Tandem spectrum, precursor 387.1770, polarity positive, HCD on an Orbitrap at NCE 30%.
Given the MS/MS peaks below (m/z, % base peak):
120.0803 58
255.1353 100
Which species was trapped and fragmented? [M+H]+. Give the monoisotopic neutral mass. 386.1703. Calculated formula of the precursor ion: C18H23N6O4+. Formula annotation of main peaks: 255.1353 C13H15N6+, 120.0803 C8H10N+. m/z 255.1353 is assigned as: C13H15N6+. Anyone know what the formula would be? C18H22N6O4. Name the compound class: Nucleosides, nucleotides, and analogues / Purine nucleosides. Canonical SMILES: Nc1ccc(CCNc2ncnc3c2ncn3C2OC(CO)C(O)C2O)cc1. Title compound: APNEA.
